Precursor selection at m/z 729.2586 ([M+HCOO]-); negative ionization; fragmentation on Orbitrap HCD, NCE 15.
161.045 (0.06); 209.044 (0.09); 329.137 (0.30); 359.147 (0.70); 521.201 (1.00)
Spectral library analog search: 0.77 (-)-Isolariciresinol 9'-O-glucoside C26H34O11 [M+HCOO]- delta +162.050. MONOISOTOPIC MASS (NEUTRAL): 684.2629. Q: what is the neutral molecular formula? C32H44O16. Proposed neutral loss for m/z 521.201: C7H12O7. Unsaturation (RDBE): 11. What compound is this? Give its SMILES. COc1cc(CC2COC(c3ccc(OC4OC(CO)C(O)C(O)C4O)c(OC)c3)C2CO)ccc1OC1OC(CO)C(O)C(O)C1O. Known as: Clemastanin B. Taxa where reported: Sedum sarmentosum.
